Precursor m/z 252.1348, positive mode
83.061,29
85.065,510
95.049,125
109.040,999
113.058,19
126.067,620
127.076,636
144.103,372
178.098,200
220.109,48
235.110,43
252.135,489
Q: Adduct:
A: [M+H]+
Q: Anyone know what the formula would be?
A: C12H17N3O3
Q: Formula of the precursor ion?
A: C12H18N3O3+
Q: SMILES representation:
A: [nH]1ncc(C(=O)NC(CC(=O)OC)C2CC2)c1C
Q: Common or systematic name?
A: methyl 3-cyclopropyl-3-[(5-methyl-1H-pyrazol-4-yl)formamido]propanoate
Q: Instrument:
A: Bruker timsTOF Pro 2
Q: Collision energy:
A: 20 eV
Q: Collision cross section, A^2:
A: 157.0
